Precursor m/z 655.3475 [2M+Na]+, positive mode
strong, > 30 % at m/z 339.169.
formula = C18H24N2O3
precursor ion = C36H48N4NaO6+
fragments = 339.169 C18H24N2NaO3+
instrument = Bruker timsTOF Pro 2
collision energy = stepped 20/40/60 eV
ccs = 257.7
